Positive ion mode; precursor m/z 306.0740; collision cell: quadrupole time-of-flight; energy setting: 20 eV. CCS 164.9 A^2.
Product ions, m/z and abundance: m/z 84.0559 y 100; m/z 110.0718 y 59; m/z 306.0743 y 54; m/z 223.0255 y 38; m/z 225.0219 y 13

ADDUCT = [M+H]+
FORMULA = C11H11ClF3N5
SMILES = CC(Nc1ncc(C(F)(F)F)cc1Cl)c1nncn1C
